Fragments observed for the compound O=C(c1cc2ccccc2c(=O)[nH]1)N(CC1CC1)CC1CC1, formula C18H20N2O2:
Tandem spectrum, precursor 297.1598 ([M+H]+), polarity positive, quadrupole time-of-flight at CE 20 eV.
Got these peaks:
(243.1132,100%), (172.0393,44%), (189.0667,20%), (225.1026,20%), (297.1601,19%),
(201.0662,11%), (226.0858,6%), (255.1109,6%), (213.0665,6%), (144.0446,4%),
(171.0554,4%), (183.0545,3%), (190.0500,2%)
Ion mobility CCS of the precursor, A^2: 254.1
